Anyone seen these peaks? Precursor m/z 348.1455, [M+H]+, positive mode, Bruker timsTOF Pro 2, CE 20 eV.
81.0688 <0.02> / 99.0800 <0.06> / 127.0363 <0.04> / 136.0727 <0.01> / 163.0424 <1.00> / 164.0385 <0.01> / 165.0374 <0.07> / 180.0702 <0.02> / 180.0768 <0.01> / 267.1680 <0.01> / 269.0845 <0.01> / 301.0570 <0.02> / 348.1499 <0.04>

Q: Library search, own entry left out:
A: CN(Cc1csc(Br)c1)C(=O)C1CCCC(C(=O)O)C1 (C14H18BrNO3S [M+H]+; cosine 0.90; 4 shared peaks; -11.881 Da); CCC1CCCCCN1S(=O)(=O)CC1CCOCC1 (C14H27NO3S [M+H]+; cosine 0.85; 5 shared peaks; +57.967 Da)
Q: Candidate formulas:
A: C15H22FNO7 (+0.6 ppm), C14H17F4N5O (+3.7 ppm), C16H23F2NO3S (+4.5 ppm); 60 CHNOPSFCl formulas within 10 ppm
Q: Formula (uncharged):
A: C16H23F2NO3S
Q: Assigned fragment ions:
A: 163.0424 C6H11O3S+, 127.0363 C7H5F2+, 99.0800 C6H11O+
Q: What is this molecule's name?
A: N-[4-(3,4-difluorophenyl)butan-2-yl]-1-(oxan-4-yl)methanesulfonamide
Q: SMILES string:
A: CC(CCc1ccc(F)c(F)c1)NS(=O)(=O)CC1CCOCC1
